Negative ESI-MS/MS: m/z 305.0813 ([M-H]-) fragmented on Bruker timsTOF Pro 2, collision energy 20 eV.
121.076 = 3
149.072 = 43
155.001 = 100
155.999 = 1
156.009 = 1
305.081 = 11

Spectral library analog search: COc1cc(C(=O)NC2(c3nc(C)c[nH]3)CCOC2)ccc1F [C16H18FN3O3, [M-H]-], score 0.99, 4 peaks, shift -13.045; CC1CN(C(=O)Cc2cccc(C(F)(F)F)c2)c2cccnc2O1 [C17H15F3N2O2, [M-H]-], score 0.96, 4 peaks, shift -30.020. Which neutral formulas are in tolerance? C14H15ClN4O2 (+0.7 ppm), C11H19Cl2F3N2 (+2.7 ppm), C7H17F2N4O5P (-6.2 ppm); 66 CHNOPSFCl formulas within 10 ppm. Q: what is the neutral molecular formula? C14H15ClN4O2. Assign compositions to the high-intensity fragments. 155.001 C6H4ClN2O-; 149.072 C8H9N2O-; 121.076 C7H9N2-. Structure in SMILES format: Cc1c[nH]c(C2(NC(=O)c3ccncc3Cl)CCOC2)n1.
